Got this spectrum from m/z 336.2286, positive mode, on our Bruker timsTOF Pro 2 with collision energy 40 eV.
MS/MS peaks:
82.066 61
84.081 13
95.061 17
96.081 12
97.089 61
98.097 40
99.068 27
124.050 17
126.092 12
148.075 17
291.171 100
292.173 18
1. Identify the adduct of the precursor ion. [M+H]+
2. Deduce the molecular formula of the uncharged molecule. C18H29N3O3
3. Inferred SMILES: CC(=O)Nc1ccc(OCC(O)CN2CCC(C)(N(C)C)C2)cc1
